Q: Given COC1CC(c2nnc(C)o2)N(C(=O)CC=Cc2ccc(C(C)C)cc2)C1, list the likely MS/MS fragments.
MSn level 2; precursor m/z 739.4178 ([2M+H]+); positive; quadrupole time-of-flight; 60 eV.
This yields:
m/e intensity annotation
100.0766 1.00 C5H10NO+
101.0378 0.05 C8H5+
117.0704 0.14 C9H9+
286.1793 0.17 C18H24NO2+
Ion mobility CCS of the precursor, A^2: 267.7
